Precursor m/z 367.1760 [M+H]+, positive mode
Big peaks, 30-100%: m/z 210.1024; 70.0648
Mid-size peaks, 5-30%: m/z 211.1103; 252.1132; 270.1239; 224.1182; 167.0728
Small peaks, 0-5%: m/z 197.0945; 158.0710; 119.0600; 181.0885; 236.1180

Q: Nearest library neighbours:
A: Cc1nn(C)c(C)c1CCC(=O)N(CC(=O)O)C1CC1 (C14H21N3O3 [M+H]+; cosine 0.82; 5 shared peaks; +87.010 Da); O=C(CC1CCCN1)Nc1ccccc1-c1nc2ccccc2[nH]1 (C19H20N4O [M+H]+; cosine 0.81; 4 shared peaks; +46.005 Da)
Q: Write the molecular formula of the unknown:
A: C20H22N4O3
Q: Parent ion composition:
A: C20H23N4O3+
Q: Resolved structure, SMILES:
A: Cc1nc2c3ccccc3nn2c(C)c1CCC(=O)N1CCCC1C(=O)O
Q: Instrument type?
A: Orbitrap ID-X
Q: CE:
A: NCE 60%
